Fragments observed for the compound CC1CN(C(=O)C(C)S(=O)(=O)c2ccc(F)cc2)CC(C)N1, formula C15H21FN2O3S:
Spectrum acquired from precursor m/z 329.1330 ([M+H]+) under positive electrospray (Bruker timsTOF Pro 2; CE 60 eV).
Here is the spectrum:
70.0662 5; 74.0157 5; 75.0234 10; 82.0657 10; 84.0810 6; 95.0296 100; 96.0813 5; 98.0604 5; 98.0971 8; 99.0923 28; 103.0549 8; 112.0761 46; 113.1083 4; 115.0018 4; 123.0313 9; 123.0606 5; 126.0920 5; 142.9970 9
